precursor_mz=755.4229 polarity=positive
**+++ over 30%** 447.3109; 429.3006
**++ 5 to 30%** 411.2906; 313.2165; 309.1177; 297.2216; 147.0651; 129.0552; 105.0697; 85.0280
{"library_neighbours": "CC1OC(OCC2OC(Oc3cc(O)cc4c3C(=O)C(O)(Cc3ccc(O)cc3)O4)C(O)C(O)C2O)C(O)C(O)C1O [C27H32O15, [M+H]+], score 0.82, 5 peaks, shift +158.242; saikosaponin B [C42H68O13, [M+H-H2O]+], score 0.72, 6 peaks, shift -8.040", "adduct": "[M+H]+", "formula": "C39H62O14", "class": "Lipids and lipid-like molecules / Steroids and steroid derivatives", "name": "25(R)-3", "smiles": "CC1CCC2(OC1)OC1CC3C4CC(=O)C5CC(OC6OC(CO)C(O)C(O)C6OC6OC(C)C(O)C(O)C6O)CCC5(C)C4CCC3(C)C1(O)C2C", "instrument": "Orbitrap ID-X, MSn scans merged into one pseudo-MS2", "collision_energy": "NCE 15/20/40/60 merged"}
